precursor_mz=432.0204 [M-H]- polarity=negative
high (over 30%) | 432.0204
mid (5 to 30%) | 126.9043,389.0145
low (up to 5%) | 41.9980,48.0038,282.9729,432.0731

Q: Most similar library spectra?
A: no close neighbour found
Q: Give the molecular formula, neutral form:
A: C18H16IN3O2
Q: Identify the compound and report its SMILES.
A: COc1cccc(Nc2c(C(N)=O)cnc3c(C)cc(I)cc23)c1
Q: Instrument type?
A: Orbitrap ID-X
Q: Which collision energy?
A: NCE 20%
